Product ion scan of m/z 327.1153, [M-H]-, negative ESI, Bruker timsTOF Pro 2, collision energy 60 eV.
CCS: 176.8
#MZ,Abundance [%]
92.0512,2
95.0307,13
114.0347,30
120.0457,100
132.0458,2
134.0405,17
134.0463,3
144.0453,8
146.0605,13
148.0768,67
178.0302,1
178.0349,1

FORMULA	C18H17FN2O3
SMILES	O=C(NCC(=O)N1CCCc2cccc(O)c21)c1cccc(F)c1
NAME	3-fluoro-N-[2-(8-hydroxy-1,2,3,4-tetrahydroquinolin-1-yl)-2-oxoethyl]benzamide
